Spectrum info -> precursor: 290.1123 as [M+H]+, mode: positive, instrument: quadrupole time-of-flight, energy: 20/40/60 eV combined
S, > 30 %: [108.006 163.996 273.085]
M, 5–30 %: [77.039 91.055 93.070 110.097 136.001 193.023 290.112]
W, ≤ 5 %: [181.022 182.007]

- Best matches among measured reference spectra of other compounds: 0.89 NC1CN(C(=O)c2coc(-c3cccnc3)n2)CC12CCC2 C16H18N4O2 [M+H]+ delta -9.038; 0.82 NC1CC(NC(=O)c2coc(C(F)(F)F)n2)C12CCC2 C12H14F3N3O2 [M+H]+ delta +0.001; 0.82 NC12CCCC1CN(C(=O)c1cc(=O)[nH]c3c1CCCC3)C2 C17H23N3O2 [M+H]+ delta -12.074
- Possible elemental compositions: C14H18ClF2NO (+1.8 ppm), C7H20FN5O2S2 (+2.7 ppm), C12H14F3N3O2 (+4.2 ppm), C15H13F2N3O (+8.1 ppm), C15H11N7 (-8.9 ppm); 32 CHNOPSFCl formulas within 10 ppm
- Molecular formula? C12H14F3N3O2
- Propose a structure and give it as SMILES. c1oc(C(F)(F)F)nc1C(=O)N1CC(N)C2(CCC2)C1
